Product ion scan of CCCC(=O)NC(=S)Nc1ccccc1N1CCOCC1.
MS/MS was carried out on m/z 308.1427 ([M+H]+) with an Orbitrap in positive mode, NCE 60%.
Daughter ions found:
**HIGH (above 30% of base peak)** 119.0602 [C7H7N2+] 177.0481 [C9H9N2S+]
**MID (5-30%)** 117.0571 [C8H7N+] 131.0603 [C8H7N2+] 143.0603 [C9H7N2+] 144.0439 [C9H6NO+] 144.0681 [C9H8N2+] 149.0167 [C7H5N2S+] 151.0322 [C7H7N2S+] 188.0944 221.0745 [C11H13N2OS+]
**LOW (below 5%)** 45.0334 [C2H5O+]
